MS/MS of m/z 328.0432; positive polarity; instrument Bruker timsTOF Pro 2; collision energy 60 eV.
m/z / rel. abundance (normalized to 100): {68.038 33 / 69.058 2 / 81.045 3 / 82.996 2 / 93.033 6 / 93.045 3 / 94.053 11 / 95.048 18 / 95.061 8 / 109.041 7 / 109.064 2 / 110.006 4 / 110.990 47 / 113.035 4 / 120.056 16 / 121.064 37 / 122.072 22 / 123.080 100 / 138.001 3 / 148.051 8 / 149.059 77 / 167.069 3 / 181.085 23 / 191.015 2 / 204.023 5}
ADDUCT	[M+H]+
PRECURSOR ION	C12H14N3O4S2+
FRAGMENTS	122.072 C6H8N3+; 120.056 C6H6N3+; 94.053 C5H6N2+
FORMULA	C12H13N3O4S2
SMILES	COC(=O)c1c(NS(=O)(=O)c2cccs2)nc2n1CCC2
NAME	methyl 2-(thiophene-2-sulfonamido)-5H,6H,7H-pyrrolo[1,2-a]imidazole-3-carboxylate
